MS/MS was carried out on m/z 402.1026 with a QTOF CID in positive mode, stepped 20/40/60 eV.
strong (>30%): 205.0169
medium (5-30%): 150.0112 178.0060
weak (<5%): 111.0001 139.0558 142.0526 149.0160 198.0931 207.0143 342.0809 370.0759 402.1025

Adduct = [M+H]+
Formula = C20H17ClFN3O3
Smiles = COC(=O)C(CNC(=O)c1c[nH]nc1-c1ccc(Cl)cc1)c1ccc(F)cc1
